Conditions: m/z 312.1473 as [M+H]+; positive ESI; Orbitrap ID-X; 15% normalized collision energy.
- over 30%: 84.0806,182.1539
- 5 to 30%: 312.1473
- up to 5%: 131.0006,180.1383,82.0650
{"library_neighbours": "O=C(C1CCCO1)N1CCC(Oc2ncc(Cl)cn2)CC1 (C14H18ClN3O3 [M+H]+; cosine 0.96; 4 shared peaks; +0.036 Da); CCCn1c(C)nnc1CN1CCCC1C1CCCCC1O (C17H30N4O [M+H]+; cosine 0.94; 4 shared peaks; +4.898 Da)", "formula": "C15H22ClN3O2", "diagnostic_ions": "84.0806 = tetrahydropyridinium (piperidine type)", "groups": "amide, piperidine, pyrimidine, aryl chloride", "smiles": "CC(C)(C)CC(=O)N1CCC(Oc2ncc(Cl)cn2)CC1"}
